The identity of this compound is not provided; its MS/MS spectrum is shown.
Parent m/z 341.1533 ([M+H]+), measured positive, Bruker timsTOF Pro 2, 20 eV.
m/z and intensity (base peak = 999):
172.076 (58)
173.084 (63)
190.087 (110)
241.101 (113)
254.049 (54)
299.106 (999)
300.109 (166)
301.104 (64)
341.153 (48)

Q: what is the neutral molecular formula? C16H24N2O4S. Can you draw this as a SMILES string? C(=O)(COC(C)C)N1CCCc2ccc(S(=O)(=O)N(C)C)cc21.
